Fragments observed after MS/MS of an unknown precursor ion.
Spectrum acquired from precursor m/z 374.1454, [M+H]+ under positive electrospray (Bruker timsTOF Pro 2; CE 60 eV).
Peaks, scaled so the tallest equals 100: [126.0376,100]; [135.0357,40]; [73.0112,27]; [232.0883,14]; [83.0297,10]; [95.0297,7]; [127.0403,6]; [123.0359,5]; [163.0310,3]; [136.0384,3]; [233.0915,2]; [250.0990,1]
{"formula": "C18H20FN5OS", "name": "1-(2-fluorophenyl)-N-[2-(5-methyl-1,3-thiazol-2-yl)ethyl]-5-propyl-1H-1,2,4-triazole-3-carboxamide", "smiles": "CCCc1nc(C(=O)NCCc2ncc(C)s2)nn1-c1ccccc1F"}
